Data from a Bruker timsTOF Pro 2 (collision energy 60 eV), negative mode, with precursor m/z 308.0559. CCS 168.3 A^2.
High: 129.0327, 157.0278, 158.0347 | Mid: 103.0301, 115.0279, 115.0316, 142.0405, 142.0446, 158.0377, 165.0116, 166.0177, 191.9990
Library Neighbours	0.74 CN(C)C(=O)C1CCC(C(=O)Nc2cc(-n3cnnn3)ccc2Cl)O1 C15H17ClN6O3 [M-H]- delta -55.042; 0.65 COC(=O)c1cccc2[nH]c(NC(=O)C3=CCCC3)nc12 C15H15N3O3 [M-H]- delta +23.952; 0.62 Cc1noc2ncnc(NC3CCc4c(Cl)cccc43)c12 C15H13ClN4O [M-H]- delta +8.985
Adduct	[M-H]-
Neutral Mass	309.0629
Candidate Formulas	C12H12ClN5O3 (+1.0 ppm), C12H14F3NO3S (-4.8 ppm), C10H8F5N5O (-5.6 ppm), C11H9F2N7S (+7.6 ppm); 66 CHNOPSFCl formulas within 10 ppm
Formula	C12H12ClN5O3
Fragments	165.0116 C9H6ClO-
Smiles	O=C(Nc1cc(-n2cnnn2)ccc1Cl)C1COCCO1
